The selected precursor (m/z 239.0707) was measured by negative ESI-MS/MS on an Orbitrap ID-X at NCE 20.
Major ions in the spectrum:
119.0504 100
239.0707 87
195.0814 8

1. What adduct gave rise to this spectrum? [M-H]-
2. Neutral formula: C15H12O3
3. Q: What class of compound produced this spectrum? Phenylpropanoids and polyketides > Flavonoids > Flavans
4. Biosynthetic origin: Shikimates and Phenylpropanoids; Flavonoids
5. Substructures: ketone; phenol; benzene ring
6. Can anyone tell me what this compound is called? 2-(4-HYDROXY-PHENYL)-CHROMAN-4-ONE
7. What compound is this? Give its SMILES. O=C1CC(c2ccc(O)cc2)Oc2ccccc21
